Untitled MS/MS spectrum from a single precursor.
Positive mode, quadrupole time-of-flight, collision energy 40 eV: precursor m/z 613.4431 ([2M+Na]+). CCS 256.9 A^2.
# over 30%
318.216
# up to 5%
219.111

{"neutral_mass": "295.2260", "precursor_ion": "C32H58N6NaO4+", "fragments": "318.216 C16H29N3NaO2+", "formula": "C16H29N3O2", "rdbe": "4", "groups": "amide, urea, piperidine", "smiles": "CC(NC(=O)NC1CCCCC1)C(=O)N1CCCCC1C"}
